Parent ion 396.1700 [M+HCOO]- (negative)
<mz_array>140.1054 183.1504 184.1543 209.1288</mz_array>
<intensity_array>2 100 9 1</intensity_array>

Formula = C18H26ClN3O2
Precursor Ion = C19H27ClN3O4-
Fragments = 183.1504 C10H19N2O-
Name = N-[2-({[(2-chlorophenyl)methyl]carbamoyl}amino)ethyl]-2-cyclohexylacetamide
Smiles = O=C(CC1CCCCC1)NCCNC(=O)NCc1ccccc1Cl
Instrument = Bruker timsTOF Pro 2
Collision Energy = 40 eV
Ccs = 199.8
